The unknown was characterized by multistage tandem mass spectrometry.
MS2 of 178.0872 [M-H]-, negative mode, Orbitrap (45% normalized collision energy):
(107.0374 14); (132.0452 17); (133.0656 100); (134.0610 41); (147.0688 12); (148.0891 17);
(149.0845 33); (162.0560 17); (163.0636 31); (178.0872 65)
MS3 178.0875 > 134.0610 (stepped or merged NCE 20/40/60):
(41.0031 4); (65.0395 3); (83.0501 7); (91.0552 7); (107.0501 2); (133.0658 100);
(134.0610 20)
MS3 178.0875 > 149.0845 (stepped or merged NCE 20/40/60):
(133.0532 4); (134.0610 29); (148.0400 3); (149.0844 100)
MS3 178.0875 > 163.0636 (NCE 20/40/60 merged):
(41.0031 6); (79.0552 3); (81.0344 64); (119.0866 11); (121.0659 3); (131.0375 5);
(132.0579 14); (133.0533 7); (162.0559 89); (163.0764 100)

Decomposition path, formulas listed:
C10H12NO2- -(C2H4O)-> C8H8NO-
C10H12NO2- -(CHO)-> C9H11NO-
C10H12NO2- -(CH3)-> C9H9NO2-
1. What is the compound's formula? C10H13NO2
2. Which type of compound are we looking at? Lipids and lipid-like molecules > Prenol lipids > Monoterpenoids
3. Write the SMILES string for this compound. c1c(C)c(N=O)cc(C(C)C)c1O
